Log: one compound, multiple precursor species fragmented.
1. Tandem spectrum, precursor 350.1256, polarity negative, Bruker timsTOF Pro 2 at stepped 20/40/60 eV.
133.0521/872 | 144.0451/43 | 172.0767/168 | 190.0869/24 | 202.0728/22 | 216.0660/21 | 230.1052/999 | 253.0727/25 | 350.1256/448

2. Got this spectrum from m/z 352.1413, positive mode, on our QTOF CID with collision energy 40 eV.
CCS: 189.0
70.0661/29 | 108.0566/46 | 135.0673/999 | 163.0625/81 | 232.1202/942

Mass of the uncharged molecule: 351.1329 from 350.1256 as [M-H]-, 351.1340 from 352.1413 as [M+H]+.
Q: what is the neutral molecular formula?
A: C18H17N5O3
Q: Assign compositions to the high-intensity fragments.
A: from the [M-H]- precursor, 230.1052 C11H12N5O-; 172.0767 C11H10NO-; 144.0451 C9H6NO-; 133.0521 C6H5N4-
Q: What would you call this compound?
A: 1-(2-hydroxybenzoyl)-N-{[1,2,4]triazolo[4,3-a]pyridin-6-yl}pyrrolidine-2-carboxamide
Q: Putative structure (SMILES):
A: O=C(Nc1ccc2nncn2c1)C1CCCN1C(=O)c1ccccc1O
